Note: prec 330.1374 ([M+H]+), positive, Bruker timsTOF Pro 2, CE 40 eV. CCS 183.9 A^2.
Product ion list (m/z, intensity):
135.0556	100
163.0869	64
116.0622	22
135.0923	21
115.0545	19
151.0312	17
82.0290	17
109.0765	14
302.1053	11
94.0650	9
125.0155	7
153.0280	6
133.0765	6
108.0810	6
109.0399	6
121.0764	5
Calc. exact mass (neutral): 329.1295. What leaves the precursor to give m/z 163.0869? C9H10ClN. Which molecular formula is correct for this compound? C18H20ClN3O. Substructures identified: amide; benzene ring; pyrazole; aryl chloride. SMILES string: Cn1cc(C(=O)NC2CC2c2ccc(Cl)cc2)c(C2CCC2)n1. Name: N-[(1R,2S)-2-(4-chlorophenyl)cyclopropyl]-3-cyclobutyl-1-methyl-1H-pyrazole-4-carboxamide.
